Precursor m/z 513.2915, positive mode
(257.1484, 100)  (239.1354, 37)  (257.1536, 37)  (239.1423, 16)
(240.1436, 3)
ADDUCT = [2M+H]+
FORMULA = C12H20N2O4
PRECURSOR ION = C24H41N4O8+
FRAGMENTS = 257.1484 C12H21N2O4+
INSTRUMENT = Bruker timsTOF Pro 2
COLLISION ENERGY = 20 eV
CCS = 220.7
